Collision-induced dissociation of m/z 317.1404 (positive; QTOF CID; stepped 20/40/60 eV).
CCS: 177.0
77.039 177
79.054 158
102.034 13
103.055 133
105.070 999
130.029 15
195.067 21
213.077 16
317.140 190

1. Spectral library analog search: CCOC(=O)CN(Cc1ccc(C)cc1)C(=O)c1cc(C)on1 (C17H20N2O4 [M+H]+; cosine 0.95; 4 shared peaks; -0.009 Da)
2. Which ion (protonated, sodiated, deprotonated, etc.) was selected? [M+H]+
3. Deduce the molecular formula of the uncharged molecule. C19H16N4O
4. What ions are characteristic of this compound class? 77.039 = phenyl
5. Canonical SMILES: N#Cc1cccc(C(=O)Nc2ccnn2CCc2ccccc2)c1
